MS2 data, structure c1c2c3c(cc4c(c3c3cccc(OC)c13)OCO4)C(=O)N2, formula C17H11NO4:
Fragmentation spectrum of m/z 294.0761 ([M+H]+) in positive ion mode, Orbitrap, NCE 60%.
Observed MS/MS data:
167.073|3
193.052|2
195.068|3
221.047|6 "C14H7NO2+"
223.062|5 "C14H9NO2+"
251.057|72 "C15H9NO3+"
279.053|100 "C16H9NO4+"
294.077|6 "C17H12NO4+"
